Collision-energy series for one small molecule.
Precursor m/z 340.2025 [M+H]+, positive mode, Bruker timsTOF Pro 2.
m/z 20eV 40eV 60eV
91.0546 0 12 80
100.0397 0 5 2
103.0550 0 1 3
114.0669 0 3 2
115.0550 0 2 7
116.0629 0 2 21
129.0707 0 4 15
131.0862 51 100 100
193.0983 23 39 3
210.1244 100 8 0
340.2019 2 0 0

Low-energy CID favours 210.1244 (C10H16N3O2+), whereas high-energy CID favours 131.0862 (C10H11+).
{"fragments": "210.1244 C10H16N3O2+, 193.0983 C10H13N2O2+, 131.0862 C10H11+, 129.0707 C10H9+, 116.0629 C9H8+, 91.0546 C7H7+", "formula": "C20H25N3O2", "smiles": "O=C(CCc1nnc(C2CCCC2)o1)NC1CCCc2ccccc21"}
